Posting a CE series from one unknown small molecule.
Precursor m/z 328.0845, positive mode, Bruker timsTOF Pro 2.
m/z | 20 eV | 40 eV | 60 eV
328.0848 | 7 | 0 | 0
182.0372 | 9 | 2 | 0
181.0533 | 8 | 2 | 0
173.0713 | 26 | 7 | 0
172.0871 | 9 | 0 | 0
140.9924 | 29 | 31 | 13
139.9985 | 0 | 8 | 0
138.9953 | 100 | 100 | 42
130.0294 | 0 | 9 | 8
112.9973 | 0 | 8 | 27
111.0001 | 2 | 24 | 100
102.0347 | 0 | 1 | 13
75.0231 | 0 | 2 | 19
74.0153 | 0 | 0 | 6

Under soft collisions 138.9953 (C7H4ClO+) leads; under hard collisions 111.0001 (C6H4Cl+) leads.
Q: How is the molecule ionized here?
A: [M+H]+
Q: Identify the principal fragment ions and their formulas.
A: 173.0713 C10H9N2O+; 138.9953 C7H4ClO+; 111.0001 C6H4Cl+; 102.0347 C7H4N+; 75.0231 C6H3+
Q: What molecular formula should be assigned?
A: C17H14ClN3O2
Q: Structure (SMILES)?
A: N#Cc1cccc(C(=O)NCCNC(=O)c2ccccc2Cl)c1
Q: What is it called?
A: N-{2-[(2-chlorophenyl)formamido]ethyl}-3-cyanobenzamide
